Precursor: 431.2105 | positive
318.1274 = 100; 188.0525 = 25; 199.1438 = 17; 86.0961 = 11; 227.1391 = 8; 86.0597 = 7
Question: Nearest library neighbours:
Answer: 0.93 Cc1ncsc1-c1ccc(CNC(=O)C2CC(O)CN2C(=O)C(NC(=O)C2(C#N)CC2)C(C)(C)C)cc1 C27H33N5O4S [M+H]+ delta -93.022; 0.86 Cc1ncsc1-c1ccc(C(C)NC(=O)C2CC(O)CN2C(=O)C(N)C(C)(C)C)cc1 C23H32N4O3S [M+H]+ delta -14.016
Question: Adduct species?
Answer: [M+H]+
Question: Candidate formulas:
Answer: C22H30N4O3S (-1.5 ppm), C13H32FN8O3PS (-1.7 ppm), C15H30N10OS2 (-3.1 ppm); 66 CHNOPSFCl formulas within 5 ppm
Question: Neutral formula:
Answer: C22H30N4O3S
Question: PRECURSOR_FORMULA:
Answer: C22H31N4O3S+
Question: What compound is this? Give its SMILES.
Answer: Cc1ncsc1-c1ccc(CNC(=O)C2CC(O)CN2C(=O)C(N)C(C)(C)C)cc1
Question: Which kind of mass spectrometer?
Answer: Orbitrap ID-X
Question: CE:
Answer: 20% (normalized)
